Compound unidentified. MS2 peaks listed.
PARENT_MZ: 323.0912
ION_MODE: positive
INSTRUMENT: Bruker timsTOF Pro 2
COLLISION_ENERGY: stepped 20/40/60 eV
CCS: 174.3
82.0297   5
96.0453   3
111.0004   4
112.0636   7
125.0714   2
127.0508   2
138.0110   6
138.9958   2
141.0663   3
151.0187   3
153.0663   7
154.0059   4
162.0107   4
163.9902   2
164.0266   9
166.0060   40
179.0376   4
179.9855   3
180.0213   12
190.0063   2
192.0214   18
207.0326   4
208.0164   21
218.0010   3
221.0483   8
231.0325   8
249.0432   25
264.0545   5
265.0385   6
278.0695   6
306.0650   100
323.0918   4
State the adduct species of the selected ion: [M+H]+
In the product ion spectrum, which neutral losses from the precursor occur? H3N (ammonia) to 306.0650
Based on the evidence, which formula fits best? C14H15ClN4O3
Which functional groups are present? amide; aniline nitrogen; benzene ring; pyrimidine; aryl chloride
SMILES: Cn1c(CNc2cc(Cl)ccc2C(N)=O)cc(=O)n(C)c1=O
